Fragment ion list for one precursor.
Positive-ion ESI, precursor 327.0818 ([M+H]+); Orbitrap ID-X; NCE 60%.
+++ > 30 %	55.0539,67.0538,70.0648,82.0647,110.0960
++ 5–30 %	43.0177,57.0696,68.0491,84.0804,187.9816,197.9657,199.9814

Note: [M+H]+ assumed; M = 327.0818 - 1.0073 = 326.0745 Da.
Allowing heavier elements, C13H19BrN4O fits at +0.9 ppm (RDBE 6).
MS2 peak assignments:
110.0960 C7H12N+, loss of C6H8BrN3O
82.0647 C5H8N+, loss of C8H12BrN3O
70.0648 C4H8N+, loss of C9H12BrN3O; pyrrolinium (proline/pyrrolidine immonium)
67.0538 C5H7+, loss of C8H13BrN4O
55.0539 C4H7+, loss of C9H13BrN4O
The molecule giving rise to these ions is Brc1cnc(NC2CCN(C3CCOCC3)C2)nc1 (C13H19BrN4O).
